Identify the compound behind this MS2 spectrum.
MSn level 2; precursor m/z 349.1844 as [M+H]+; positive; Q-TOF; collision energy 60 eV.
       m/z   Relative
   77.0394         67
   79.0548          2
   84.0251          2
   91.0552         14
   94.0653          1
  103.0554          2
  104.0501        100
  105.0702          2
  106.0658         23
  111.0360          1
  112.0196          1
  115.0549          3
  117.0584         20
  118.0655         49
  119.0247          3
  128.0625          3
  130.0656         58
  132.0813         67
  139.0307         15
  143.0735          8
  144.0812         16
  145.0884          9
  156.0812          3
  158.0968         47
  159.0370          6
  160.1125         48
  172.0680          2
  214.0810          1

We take [M+H]+, so the intact neutral weighs 349.1844 - 1.0073 = 348.1771 Da.
Taking C18H22F2N4O from the 42 candidates at 10 ppm (+2.7 ppm error, RDBE 9).
Product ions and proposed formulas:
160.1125 C11H14N+, loss of C7H9F2N3O
159.0370 C6H5F2N2O+, loss of C12H18N2
158.0968 C11H12N+, loss of C7H11F2N3O
156.0812 C11H10N+, loss of C7H13F2N3O
144.0812 C10H10N+, loss of C8H13F2N3O
139.0307 C6H4FN2O+, loss of C12H19FN2
132.0813 C9H10N+, loss of C9H13F2N3O
130.0656 C9H8N+, loss of C9H15F2N3O
118.0655 C8H8N+, loss of C10H15F2N3O
For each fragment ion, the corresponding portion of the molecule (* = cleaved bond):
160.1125 *C1CCCN(c2ccccc2)C1
159.0370 *C(=O)c1ccnn1CC(F)F
158.0968 *C1CCCN(c2ccccc2)C1
144.0812 *CCCN(C*)c1ccccc1
Solution: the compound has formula C18H22F2N4O and SMILES CN(C(=O)c1ccnn1CC(F)F)C1CCCN(c2ccccc2)C1.
